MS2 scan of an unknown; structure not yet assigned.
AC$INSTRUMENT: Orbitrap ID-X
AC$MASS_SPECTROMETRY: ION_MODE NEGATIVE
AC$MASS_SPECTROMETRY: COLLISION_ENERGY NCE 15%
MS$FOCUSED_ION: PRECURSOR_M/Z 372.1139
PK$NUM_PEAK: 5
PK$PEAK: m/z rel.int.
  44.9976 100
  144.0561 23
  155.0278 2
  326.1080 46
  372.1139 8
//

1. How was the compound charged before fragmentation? [M+HCOO]-
2. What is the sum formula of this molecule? C16H17N5OS
3. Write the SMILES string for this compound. O=C(NCCn1cc(-c2ccncc2)cn1)NCc1cccs1
4. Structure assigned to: 3-{2-[4-(pyridin-4-yl)-1H-pyrazol-1-yl]ethyl}-1-[(thiophen-2-yl)methyl]urea
